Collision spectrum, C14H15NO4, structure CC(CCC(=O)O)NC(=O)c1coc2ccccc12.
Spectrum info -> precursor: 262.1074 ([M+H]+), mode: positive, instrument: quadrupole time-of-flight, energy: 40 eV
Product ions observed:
mz,intensity,formula
89.0393,15,C7H5+
117.0344,6,C8H5O+
145.0291,100,C9H5O2+
